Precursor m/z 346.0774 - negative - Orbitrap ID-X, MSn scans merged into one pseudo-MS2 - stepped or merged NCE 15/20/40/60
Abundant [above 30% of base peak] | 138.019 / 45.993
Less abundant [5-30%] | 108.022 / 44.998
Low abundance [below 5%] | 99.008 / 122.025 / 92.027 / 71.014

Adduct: [M+HCOO]-
Neutral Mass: 301.0798
Candidate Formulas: C7H20N5O2PS2 (-1.3 ppm), C12H15NO8 (-1.9 ppm), C6H11ClF3N9 (+4.6 ppm); 21 CHNOPSFCl formulas within 5 ppm
Formula: C12H15NO8
Precursor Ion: C13H16NO10-
Class: Carbohydrates and carbohydrate conjugates
Smiles: c1cccc(OC2OC(CO)C(O)C(O)C2O)c1[N+](=O)[O-]
